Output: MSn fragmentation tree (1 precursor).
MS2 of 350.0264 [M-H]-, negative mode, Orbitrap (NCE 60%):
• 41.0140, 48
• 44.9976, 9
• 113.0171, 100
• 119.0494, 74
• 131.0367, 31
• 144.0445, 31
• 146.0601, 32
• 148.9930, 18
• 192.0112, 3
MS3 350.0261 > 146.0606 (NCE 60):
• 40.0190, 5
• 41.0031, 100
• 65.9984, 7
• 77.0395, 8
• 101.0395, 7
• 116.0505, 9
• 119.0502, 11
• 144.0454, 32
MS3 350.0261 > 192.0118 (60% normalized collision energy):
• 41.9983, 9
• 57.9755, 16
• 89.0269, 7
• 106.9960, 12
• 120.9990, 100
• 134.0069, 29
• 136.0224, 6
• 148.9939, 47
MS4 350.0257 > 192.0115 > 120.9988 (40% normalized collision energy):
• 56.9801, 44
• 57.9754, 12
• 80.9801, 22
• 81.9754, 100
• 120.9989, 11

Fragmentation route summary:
C14H12N3O4S2- -(C5H4N2O3S2)-> C9H8NO-
{"formula": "C14H13N3O4S2", "smiles": "Cc1cnc(NC(=O)C2=C(O)c3ccccc3S(=O)(=O)N2C)s1", "name": "meloxicam"}
